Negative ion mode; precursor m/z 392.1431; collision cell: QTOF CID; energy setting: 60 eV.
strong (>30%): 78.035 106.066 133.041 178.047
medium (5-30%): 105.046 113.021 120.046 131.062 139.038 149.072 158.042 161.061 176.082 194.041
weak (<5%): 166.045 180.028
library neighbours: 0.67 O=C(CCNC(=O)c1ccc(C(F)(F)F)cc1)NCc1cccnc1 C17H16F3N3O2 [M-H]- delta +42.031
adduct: [M+HCOO]-
neutral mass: 347.1445
candidate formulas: C13H25N5O2S2 (-0.2 ppm), C18H19F2N3O2 (+1.0 ppm), C21H21N3S (-2.1 ppm), C23H22ClN (+2.4 ppm), C11H25NO11 (+6.2 ppm); 60 CHNOPSFCl formulas within 10 ppm
formula: C18H19F2N3O2
name: 2-[2-(3,4-difluorophenyl)-4-hydroxypyrrolidin-1-yl]-N-[(pyridin-3-yl)methyl]acetamide
smiles: O=C(CN1CC(O)CC1c1ccc(F)c(F)c1)NCc1cccnc1
